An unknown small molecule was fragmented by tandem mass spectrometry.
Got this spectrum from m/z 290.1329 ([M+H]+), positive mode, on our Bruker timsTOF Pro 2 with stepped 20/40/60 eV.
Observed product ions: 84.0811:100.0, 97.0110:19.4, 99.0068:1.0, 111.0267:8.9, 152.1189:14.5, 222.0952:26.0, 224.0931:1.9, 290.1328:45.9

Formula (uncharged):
C15H19N3OS
Detected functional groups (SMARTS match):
amide; piperidine; thiophene; pyrazole
Proposed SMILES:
c1cnn(C2CCCN(C(=O)CCc3ccsc3)C2)c1
